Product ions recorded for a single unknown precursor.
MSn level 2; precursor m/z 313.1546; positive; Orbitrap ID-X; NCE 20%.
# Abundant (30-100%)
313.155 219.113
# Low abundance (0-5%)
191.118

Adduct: [M+H]+
Formula: C18H20N2O3
Smiles: COc1ccccc1N1CCN(C(=O)Oc2ccccc2)CC1
